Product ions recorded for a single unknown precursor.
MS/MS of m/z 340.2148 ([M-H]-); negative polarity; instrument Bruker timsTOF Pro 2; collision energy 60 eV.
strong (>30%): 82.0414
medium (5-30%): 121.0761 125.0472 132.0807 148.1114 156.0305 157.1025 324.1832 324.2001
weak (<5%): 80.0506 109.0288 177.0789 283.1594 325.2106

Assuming [M-H]-, what neutral mass results? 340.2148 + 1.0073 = 341.2221 Da.
19 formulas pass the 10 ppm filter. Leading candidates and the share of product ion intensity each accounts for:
C19H27N5O +1.5 ppm, 90%
C18H31NO5 +5.4 ppm, 90%
C16H31N5OS -8.4 ppm, 88%
Fragments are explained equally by C19H27N5O and C18H31NO5; identified formula C19H27N5O (+1.5 ppm, RDBE 9).
Peak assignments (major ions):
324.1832 C18H22N5O-, loss of CH4
283.1594 C16H19N4O-, loss of C3H7N
177.0789 C8H9N4O-, loss of C11H17N
157.1025 C12H13-, loss of C7H13N5O
132.0807 C9H10N-, loss of C10H16N4O
125.0472 C4H5N4O-, loss of C15H21N
82.0414 C3H4N3-, loss of C16H22N2O
Here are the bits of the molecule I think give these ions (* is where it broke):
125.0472 *NC(=O)c1n[nH]nc1C
82.0414 *c1n[nH]nc1C
The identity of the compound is C1CC(NC(=O)c2n[nH]nc2C)CCN1c1ccc(C(C)(C)C)cc1, formula C19H27N5O.
Isomers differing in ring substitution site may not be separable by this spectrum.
